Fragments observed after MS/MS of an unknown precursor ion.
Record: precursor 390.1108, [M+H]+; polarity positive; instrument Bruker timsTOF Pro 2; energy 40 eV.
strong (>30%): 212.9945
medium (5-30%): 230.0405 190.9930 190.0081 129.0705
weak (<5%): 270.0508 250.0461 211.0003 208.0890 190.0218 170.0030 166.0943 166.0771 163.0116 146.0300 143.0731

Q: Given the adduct [M+H]+, what is the neutral mass? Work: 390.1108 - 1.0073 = 389.1035 Da.
Formula: C16H18F3N3O3S, +3.7 ppm, RDBE 8 (one of 148 candidates at 10 ppm).
Product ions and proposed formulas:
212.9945 C5H4F3N2O2S+, loss of C11H15NO
190.0081 C5H5FN3O2S+, loss of C11H14F2O
143.0731 C10H9N+, loss of C6H10F3N2O3S
Suggested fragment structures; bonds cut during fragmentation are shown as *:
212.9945 *S(=O)(=O)c1cn(C)nc1C(F)(F)F
The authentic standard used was 2-methyl-4-{[1-methyl-3-(trifluoromethyl)-1H-pyrazol-4-yl]sulfonyl}-5-phenylmorpholine, C16H18F3N3O3S, SMILES CC1CN(S(=O)(=O)c2cn(C)nc2C(F)(F)F)C(c2ccccc2)CO1.
